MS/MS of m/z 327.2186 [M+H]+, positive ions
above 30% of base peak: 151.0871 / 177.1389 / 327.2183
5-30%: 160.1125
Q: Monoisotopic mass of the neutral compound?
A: 326.2107
Q: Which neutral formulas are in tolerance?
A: C19H26N4O (+2.0 ppm), C17H31N2O2P (-3.0 ppm), C13H28F2N4O3 (-5.0 ppm), C12H23FN10 (+6.8 ppm), C16H30N4OS (-8.3 ppm); 20 CHNOPSFCl formulas within 10 ppm
Q: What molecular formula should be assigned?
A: C19H26N4O
Q: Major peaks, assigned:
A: 177.1389 C11H17N2+, 160.1125 C11H14N+, 151.0871 C8H11N2O+
Q: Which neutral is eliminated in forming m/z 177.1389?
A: C8H10N2O
Q: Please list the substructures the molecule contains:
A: amide, aniline nitrogen, benzene ring, piperidine, pyrazole
Q: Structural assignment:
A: c1cccc(N2CCC(NC(=O)c3c(C)n[nH]c3C(C)C)CC2)c1
Q: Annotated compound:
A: 3-methyl-N-(1-phenylpiperidin-4-yl)-5-(propan-2-yl)-1H-pyrazole-4-carboxamide
Q: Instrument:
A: Bruker timsTOF Pro 2
Q: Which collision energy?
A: 20 eV
Q: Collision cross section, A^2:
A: 182.9
